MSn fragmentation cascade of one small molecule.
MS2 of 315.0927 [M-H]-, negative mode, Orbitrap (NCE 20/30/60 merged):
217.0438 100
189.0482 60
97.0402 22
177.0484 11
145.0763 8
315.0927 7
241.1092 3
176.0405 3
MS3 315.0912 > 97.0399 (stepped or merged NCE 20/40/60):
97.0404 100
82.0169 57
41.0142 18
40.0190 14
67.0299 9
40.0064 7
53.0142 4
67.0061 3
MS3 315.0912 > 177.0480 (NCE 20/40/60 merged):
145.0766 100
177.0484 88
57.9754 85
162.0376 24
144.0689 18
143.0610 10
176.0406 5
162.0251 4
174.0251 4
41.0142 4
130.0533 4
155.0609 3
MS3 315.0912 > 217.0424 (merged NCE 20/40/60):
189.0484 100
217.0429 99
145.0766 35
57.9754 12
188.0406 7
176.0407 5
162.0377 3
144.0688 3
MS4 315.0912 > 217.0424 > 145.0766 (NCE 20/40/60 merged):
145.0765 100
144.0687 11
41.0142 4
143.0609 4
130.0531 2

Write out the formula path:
C15H15N4O2S- -(C11H10N2OS)-> C4H5N2O-
C15H15N4O2S- -(C6H6N2O2)-> C9H9N2S-
1. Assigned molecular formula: C15H16N4O2S
2. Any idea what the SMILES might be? Cc1cc(NC(=O)CSc2nc3cc(C)c(C)cc3[nH]2)no1
